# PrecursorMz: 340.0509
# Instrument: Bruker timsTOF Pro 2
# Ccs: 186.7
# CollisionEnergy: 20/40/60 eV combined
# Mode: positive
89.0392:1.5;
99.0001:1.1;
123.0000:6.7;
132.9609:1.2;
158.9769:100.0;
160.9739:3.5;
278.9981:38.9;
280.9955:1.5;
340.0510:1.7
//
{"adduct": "[M+H]+", "formula": "C16H15Cl2NO3", "smiles": "O=C(NCCO)c1ccc(OCc2ccc(Cl)c(Cl)c2)cc1"}
